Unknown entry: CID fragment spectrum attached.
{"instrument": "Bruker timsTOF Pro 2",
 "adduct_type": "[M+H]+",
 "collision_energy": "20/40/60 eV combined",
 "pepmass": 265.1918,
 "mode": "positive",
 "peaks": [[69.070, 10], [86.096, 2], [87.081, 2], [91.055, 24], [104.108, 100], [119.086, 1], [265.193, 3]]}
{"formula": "C15H24N2O2", "smiles": "CC(CNC(=O)NC(CO)C(C)C)c1ccccc1"}
